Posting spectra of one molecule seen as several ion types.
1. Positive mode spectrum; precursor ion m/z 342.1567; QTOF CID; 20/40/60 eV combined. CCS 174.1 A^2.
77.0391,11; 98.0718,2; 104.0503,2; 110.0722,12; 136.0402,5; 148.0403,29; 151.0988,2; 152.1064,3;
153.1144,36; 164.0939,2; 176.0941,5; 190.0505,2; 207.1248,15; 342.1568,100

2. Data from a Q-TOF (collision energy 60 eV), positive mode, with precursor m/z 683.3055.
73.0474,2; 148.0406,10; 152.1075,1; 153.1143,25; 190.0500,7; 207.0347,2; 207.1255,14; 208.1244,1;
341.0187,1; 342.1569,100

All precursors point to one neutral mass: 341.1494 from 342.1567 as [M+H]+; 341.1491 from 683.3055 as [2M+H]+.
Question: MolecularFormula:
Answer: C17H19N5O3
Question: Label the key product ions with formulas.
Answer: from the [M+H]+ precursor, 207.1248 C10H15N4O+, 153.1144 C7H13N4+, 148.0403 C8H6NO2+, 110.0722 C5H8N3+, 77.0391 C6H5+
Question: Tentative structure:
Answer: CCc1nnc2n1CCN(C(=O)CCn1c(=O)oc3ccccc31)C2
